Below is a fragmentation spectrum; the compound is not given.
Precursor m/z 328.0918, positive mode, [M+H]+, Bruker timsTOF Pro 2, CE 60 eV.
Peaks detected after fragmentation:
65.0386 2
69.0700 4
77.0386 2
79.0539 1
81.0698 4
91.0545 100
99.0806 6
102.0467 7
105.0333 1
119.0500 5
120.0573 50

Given [M+H]+, one obtains M = 328.0918 - 1.0073 = 327.0845 Da.
Elemental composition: C15H22BrNO2, +3.5 ppm, RDBE 5.
Which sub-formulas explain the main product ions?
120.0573 C8H8O+, loss of C7H15BrNO
119.0500 C8H7O+, loss of C7H16BrNO
102.0467 C8H6+, loss of C7H17BrNO2
99.0806 C6H11O+, loss of C9H12BrNO
91.0545 C7H7+, loss of C8H16BrNO2; benzyl/tropylium
Fragment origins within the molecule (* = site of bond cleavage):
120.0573 *c1cccc(C(*)CO)c1
119.0500 *c1cccc(C(*)CO)c1
99.0806 *CC1CCOCC1
Formula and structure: C15H22BrNO2; CN(CC1CCOCC1)C(CO)c1cccc(Br)c1
